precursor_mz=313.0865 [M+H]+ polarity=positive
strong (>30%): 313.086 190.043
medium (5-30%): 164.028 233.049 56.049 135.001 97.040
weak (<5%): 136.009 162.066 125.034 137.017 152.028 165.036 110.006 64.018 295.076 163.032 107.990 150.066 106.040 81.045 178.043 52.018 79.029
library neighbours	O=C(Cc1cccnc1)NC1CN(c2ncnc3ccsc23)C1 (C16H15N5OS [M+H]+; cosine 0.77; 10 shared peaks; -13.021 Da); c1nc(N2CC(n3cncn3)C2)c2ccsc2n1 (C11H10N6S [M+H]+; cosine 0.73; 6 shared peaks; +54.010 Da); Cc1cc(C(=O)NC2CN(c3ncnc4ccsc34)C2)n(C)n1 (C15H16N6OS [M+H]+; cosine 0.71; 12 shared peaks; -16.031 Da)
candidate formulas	C14H12N6OS (-0.3 ppm), C9H16N2O10 (-4.1 ppm), C11H18F2N2O2S2 (+4.6 ppm), C9H7F3N10 (-4.8 ppm); 34 CHNOPSFCl formulas within 5 ppm
formula	C14H12N6OS
precursor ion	C14H13N6OS+
fragments	233.049 C10H9N4OS+, 190.043 C9H8N3S+, 164.028 C7H6N3S+, 162.066 C8H8N3O+, 136.009 C6H4N2S+, 135.001 C6H3N2S+, 97.040 C4H5N2O+, 56.049 C3H6N+
smiles	O=C(NC1CN(c2ncnc3ccsc23)C1)c1cnccn1
instrument	Orbitrap ID-X, MSn scans merged into one pseudo-MS2
collision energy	merged NCE 15/20/40/45/60
